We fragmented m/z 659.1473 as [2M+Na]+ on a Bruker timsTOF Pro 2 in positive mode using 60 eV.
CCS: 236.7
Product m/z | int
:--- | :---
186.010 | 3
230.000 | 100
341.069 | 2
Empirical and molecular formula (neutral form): C14H14N4O3S
Annotated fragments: 186.010 C7H5N3NaS+
Identify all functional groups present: carboxylic acid; amide; piperidine; thiazole; pyrimidine
Enter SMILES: c1cnc(-c2nc(C(=O)N3CCCCC3C(=O)O)cs2)nc1
